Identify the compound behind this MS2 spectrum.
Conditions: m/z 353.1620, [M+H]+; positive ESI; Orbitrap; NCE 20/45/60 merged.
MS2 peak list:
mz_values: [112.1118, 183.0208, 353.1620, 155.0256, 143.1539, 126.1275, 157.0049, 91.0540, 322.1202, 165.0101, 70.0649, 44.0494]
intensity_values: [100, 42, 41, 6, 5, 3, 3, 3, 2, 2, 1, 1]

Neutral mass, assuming [M+H]+: 353.1620 - 1.0073 = 352.1547 Da.
Accurate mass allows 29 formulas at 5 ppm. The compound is C18H25ClN2O3 (-1.8 ppm, 7 rings plus double bonds).
Interpreting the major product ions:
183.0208 C9H8ClO2+, loss of C9H18N2O
157.0049 C7H6ClO2+, loss of C11H20N2O
155.0256 C8H8ClO+, loss of C10H18N2O2
143.1539 C8H19N2+, loss of C10H7ClO3
126.1275 C8H16N+, loss of C10H10ClNO3
112.1118 C7H14N+, loss of C11H12ClNO3
91.0540 C7H7+, loss of C11H19ClN2O3; benzyl/tropylium
Putative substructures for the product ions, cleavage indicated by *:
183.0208 *Cc1cc(Cl)c2c(c1)OCCO2
143.1539 *N1CCC(CCNC)CC1
126.1275 *CCC(CC*)CCNC
Conclusion: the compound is O1CCOc2c(Cl)cc(CC(=O)N3CCC(CCNC)CC3)cc21, formula C18H25ClN2O3.
